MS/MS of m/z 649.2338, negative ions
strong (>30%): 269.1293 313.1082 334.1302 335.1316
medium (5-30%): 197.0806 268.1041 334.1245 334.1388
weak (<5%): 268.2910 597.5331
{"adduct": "[2M-H]-", "neutral_mass": "325.1209", "formula": "C13H19N5O3S", "instrument": "Bruker timsTOF Pro 2", "collision_energy": "stepped 20/40/60 eV", "ccs": "274.1"}
